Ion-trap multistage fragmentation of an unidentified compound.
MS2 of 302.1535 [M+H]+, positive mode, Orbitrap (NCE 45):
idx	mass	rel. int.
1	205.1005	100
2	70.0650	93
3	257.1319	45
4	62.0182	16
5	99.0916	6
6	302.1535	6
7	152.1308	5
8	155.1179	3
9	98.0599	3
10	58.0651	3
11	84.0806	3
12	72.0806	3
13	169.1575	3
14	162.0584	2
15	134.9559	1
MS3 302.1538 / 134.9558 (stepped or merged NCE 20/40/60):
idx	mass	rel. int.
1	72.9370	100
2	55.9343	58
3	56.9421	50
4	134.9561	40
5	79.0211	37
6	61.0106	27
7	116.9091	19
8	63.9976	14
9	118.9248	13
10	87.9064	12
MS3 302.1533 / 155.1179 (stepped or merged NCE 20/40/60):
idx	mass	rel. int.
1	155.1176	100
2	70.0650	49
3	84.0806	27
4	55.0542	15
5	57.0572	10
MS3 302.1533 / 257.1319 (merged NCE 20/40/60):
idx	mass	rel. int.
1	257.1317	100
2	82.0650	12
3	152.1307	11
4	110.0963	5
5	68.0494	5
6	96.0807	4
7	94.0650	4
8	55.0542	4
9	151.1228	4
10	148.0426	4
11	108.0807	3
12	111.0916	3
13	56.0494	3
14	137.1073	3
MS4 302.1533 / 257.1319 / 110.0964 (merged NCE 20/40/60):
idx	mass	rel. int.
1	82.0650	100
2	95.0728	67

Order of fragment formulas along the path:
C13H24N3O3S+, minus C5H9NO2S gives C8H15N2O+
C13H24N3O3S+, minus CH3NO gives C12H21N2O2S+, minus C5H9NO2S gives C7H12N+
Q: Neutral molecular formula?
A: C13H23N3O3S
Q: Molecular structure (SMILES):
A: O=C1NCCCC1N1CCCN(S(=O)(=O)C2CC2)CC1
Q: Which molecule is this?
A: 3-[4-(cyclopropanesulfonyl)-1,4-diazepan-1-yl]piperidin-2-one
